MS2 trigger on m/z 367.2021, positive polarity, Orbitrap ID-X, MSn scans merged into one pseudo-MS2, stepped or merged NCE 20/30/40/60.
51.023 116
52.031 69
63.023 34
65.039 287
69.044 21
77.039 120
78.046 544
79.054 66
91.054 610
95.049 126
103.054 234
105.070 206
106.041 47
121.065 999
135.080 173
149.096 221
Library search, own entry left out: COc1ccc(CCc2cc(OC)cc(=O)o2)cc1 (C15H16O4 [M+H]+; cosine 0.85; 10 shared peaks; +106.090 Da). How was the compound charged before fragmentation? [M+H]+. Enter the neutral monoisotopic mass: 366.1943. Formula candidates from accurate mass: C22H26N2O3 (+1.3 ppm), C20H28F2N2S (+1.9 ppm), C16H27N6O2P (+4.1 ppm), C16H28F2N2O5 (-4.9 ppm); 25 CHNOPSFCl formulas within 5 ppm. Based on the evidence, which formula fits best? C22H26N2O3. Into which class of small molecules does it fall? Benzene and substituted derivatives / Benzylethers. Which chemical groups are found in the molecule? methoxy, benzene ring, imidazole. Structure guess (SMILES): COc1ccc(CCCOC(Cn2ccnc2)c2ccc(OC)cc2)cc1.
